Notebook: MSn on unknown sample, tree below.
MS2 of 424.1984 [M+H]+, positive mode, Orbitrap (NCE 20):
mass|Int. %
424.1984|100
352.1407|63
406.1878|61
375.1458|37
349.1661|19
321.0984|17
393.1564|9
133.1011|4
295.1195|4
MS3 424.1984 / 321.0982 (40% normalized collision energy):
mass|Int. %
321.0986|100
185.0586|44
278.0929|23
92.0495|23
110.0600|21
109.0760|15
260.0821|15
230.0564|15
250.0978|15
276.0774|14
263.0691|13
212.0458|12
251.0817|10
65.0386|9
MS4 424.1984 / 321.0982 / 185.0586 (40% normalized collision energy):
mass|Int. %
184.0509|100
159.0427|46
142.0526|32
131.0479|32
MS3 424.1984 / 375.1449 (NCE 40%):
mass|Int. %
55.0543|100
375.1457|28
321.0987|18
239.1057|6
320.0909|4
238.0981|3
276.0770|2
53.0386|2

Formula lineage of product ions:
C22H26N5O4+, minus C5H13NO gives C17H13N4O3+
C22H26N5O4+, minus CH7NO gives C21H19N4O3+
{"formula": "C22H25N5O4", "smiles": "CNC(=O)Nc1cc(Oc2cncc(C)c2)c(-c2ccc(OCC(C)(C)O)nc2)cn1"}
